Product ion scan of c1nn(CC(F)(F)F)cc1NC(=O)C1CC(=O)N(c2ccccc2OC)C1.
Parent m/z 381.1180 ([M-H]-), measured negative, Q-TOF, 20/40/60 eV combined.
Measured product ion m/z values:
above 30% of base peak:
246.050 [C9H7F3N3O2-]
5-30%:
206.037 [C9H5FN3O2-]; 218.055 [C8H7F3N3O-]; 381.118 [C17H16F3N4O3-]
below 5%:
108.021
